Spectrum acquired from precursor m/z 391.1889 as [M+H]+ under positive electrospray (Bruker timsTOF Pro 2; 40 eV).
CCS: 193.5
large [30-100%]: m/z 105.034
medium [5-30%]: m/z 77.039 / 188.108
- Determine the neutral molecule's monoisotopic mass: 390.1804
- State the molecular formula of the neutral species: C21H22N6O2
- Calculated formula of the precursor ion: C21H23N6O2+
- Fragment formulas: 188.108 C12H14NO+; 105.034 C7H5O+; 77.039 C6H5+
- Annotated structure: CC1(C(=O)NCc2nnnn2-c2ccccc2)CCCN1C(=O)c1ccccc1
